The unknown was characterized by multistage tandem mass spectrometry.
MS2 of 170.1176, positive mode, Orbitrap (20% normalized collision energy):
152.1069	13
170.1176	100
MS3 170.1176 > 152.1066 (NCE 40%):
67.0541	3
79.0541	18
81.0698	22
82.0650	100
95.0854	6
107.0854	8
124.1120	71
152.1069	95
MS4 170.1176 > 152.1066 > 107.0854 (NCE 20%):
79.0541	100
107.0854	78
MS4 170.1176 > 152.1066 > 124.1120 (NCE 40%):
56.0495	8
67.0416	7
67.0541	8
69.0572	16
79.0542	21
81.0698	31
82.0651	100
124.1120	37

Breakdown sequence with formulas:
C9H16NO2+ -(H2O)-> C9H14NO+ -(CH3NO)-> C8H11+
C9H16NO2+ -(H2O)-> C9H14NO+ -(CO)-> C8H14N+
1. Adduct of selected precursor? [M+H]+
2. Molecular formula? C9H15NO2
3. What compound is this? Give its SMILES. C12CCNC1CC(C(=O)O)CC2
